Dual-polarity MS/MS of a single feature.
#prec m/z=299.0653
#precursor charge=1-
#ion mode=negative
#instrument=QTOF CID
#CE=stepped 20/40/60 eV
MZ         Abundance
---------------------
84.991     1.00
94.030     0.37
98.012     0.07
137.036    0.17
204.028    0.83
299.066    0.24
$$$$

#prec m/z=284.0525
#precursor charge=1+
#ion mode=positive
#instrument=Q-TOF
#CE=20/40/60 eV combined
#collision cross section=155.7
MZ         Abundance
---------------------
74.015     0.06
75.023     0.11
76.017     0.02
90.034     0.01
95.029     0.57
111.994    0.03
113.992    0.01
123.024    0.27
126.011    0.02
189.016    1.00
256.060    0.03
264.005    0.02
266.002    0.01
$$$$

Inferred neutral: 300.0726 from 299.0653 as [M-H]-; 300.0718 from 284.0525 as [M+H-NH3]+
FORMULA	C13H11F3N2O3
FRAGMENTS	from the [M+H-NH3]+ precursor, 189.016 C8H4F3O2+, 123.024 C7H4FO+, 75.023 C6H3+, 74.015 C6H2+
SMILES	C#CCC(NC(=O)c1ccccc1OC(F)(F)F)C(N)=O
